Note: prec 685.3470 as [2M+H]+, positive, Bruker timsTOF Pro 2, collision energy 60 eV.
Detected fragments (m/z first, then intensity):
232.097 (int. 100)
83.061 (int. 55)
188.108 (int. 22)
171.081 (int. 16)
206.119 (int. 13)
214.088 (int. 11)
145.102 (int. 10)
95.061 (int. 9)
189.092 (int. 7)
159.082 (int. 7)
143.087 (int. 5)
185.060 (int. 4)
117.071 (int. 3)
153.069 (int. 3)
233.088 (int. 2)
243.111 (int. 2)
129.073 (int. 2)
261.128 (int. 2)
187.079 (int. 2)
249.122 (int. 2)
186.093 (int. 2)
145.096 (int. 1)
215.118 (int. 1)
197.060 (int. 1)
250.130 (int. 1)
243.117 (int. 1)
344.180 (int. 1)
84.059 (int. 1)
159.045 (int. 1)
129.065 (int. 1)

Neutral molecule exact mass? 342.1692. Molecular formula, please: C18H22N4O3. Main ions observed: 232.097 C13H14NO3+; 188.108 C12H14NO+; 83.061 C4H7N2+. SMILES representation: c1(CNC(=O)N2CCC(c3ccccc3C(=O)O)CC2)c[nH]nc1C.
